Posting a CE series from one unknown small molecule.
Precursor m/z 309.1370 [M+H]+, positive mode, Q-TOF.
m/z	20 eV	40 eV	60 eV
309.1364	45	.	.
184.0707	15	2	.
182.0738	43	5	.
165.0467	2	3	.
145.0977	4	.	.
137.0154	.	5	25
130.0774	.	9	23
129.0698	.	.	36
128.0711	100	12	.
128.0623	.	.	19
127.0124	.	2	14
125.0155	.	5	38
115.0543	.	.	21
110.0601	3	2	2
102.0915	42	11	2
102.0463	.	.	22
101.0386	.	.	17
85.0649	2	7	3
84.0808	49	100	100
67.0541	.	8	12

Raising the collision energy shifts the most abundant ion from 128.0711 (C6H10NO2+) to 84.0808 (C5H10N+).
- Key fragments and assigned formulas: 182.0738 C10H13ClN+; 137.0154 C8H6Cl+; 130.0774 C10H10+; 129.0698 C10H9+; 128.0711 C6H10NO2+; 128.0623 C10H8+; 125.0155 C7H6Cl+; 115.0543 C9H7+
- Empirical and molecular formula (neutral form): C16H21ClN2O2
- Connectivity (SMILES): O=C(NCC1(c2ccc(Cl)cc2)CC1)N1CCCC(O)C1
